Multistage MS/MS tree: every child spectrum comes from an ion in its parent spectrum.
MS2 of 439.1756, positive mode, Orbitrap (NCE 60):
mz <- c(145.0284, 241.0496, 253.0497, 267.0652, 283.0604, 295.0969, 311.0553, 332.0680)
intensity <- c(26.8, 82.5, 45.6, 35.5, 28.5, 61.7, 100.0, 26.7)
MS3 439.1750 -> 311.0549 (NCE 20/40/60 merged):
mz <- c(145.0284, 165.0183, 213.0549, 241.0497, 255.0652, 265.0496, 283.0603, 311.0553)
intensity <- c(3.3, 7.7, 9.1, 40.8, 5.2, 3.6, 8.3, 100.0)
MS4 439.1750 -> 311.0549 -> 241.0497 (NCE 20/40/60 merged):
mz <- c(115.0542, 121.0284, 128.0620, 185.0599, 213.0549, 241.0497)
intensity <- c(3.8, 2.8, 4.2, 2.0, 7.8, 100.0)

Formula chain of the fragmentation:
C25H27O7+ -(C8H16O)-> C17H11O6+ -(C3H2O2)-> C14H9O4+
Adduct	[M+H]+
Formula	C25H26O7
Class	Phenylpropanoids and polyketides > Flavonoids > Flavones
Smiles	C=C(C)C(O)Cc1c(O)cc(O)c2c(=O)c(CC=C(C)C)c(-c3ccc(O)cc3O)oc12
